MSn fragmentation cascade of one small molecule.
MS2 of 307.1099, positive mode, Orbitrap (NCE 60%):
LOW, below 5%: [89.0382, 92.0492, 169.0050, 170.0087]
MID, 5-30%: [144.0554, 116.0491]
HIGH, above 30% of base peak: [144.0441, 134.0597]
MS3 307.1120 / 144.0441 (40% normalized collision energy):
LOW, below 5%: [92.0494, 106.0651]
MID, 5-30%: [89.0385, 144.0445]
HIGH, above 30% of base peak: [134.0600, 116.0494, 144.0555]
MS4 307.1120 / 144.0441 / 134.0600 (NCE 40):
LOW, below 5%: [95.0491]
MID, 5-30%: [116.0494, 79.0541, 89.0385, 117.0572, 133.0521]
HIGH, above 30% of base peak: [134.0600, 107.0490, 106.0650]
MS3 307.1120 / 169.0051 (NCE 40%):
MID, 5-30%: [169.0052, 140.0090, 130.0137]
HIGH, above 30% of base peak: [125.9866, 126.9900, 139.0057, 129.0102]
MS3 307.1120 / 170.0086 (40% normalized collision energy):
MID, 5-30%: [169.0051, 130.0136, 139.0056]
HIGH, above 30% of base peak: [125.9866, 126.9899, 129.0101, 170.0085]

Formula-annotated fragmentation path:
C15H19N2O3S+, minus C6H13NO2S gives C9H6NO+
Which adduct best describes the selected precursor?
[M+H]+
Suggest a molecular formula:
C15H18N2O3S
Enter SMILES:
O=C(c1ccc2cc[nH]c2c1)N1CCCC(S(C)(=O)=O)C1
